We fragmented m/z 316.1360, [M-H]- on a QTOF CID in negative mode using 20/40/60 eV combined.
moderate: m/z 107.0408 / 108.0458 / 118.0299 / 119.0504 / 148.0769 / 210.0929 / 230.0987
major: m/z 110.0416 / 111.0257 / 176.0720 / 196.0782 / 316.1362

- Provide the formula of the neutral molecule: C18H20FNO3
- SMILES: CCC(Oc1ccccc1F)C(=O)NCCc1ccccc1O
- What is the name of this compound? 2-(2-fluorophenoxy)-N-[2-(2-hydroxyphenyl)ethyl]butanamide
